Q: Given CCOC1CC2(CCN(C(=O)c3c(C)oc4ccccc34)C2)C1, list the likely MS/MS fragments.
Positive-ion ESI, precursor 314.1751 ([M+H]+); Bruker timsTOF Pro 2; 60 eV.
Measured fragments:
m=77.0388 i=0.39 [C6H5+];
m=79.0543 i=0.02 [C6H7+];
m=91.0544 i=0.09 [C7H7+];
m=102.0469 i=0.03 [C8H6+];
m=103.0546 i=0.55 [C8H7+];
m=131.0498 i=0.16 [C9H7O+];
m=159.0448 i=1.00 [C10H7O2+]
